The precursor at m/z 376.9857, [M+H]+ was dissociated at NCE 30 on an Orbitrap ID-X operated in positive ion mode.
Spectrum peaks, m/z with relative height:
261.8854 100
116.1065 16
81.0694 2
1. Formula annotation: C13H18Br2N2O
2. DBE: 5
3. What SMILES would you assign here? Nc1c(Br)cc(Br)cc1CNC1CCC(O)CC1
